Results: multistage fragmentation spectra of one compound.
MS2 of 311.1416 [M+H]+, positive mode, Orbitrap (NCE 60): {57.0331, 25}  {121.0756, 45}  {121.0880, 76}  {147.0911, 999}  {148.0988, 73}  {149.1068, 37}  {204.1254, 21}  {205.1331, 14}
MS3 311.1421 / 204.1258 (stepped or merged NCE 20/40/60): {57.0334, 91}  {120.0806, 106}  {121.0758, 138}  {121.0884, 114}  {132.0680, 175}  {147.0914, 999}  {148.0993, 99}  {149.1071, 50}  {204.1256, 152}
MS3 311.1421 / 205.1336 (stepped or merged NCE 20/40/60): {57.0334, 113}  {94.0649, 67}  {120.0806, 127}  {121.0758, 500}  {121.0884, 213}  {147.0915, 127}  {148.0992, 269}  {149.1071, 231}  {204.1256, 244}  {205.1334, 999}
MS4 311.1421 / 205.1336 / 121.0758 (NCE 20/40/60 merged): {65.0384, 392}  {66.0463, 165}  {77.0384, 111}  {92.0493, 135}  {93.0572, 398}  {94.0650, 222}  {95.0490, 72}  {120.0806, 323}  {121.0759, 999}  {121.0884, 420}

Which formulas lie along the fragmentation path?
C15H23N2O3S+, minus C3H7O2S gives C12H16N2O+
C15H23N2O3S+, minus C3H6O2S gives C12H17N2O+
Deduce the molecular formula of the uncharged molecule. C15H22N2O3S. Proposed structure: CCC(=O)N1CCCc2cc(NS(=O)(=O)C(C)C)ccc21.
